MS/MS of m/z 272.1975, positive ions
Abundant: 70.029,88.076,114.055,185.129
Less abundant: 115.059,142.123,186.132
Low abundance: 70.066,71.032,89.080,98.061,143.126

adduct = [M+H]+
candidate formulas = C13H25N3O3 (+2.3 ppm), C11H22FN7 (-6.8 ppm), C13H25F4N (-7.7 ppm)
formula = C13H25N3O3
fragments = 185.129 C9H17N2O2+, 114.055 C5H8NO2+, 70.029 C3H4NO+
smiles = CC(NC(=O)N1CCOCC1)C(C)N1CCOCC1
instrument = Bruker timsTOF Pro 2
collision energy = 40 eV
ccs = 163.7
